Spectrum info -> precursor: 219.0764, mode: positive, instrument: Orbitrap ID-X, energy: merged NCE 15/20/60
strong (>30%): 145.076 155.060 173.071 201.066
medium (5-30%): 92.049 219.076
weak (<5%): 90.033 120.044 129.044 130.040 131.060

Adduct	[M+H]+
Neutral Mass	218.0691
Formula	C11H10N2O3
Precursor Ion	C11H11N2O3+
Rdbe	8
Smiles	c12ccccc1[nH]c(=O)c(CCC(=O)O)n2
